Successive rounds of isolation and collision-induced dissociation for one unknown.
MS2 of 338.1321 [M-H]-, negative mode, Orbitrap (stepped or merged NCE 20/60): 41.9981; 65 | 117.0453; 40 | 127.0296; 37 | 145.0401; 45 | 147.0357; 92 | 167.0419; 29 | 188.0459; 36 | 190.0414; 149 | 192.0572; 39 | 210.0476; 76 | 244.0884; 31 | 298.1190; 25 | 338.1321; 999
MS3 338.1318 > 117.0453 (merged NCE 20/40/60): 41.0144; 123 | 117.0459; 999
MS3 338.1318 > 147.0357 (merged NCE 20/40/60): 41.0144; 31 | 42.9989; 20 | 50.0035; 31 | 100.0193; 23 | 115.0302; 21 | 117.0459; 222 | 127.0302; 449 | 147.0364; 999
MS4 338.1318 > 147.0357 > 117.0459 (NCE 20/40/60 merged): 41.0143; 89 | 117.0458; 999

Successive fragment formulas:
C16H18F2N3O3- -(C9H13F2NO3)-> C7H5N2-
C16H18F2N3O3- -(C8H14FNO3)-> C8H4FN2-
What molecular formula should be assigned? C16H19F2N3O3. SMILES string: O=C(NC1(CCO)CCOCC1)c1cccc2[nH]c(C(F)F)nc12.
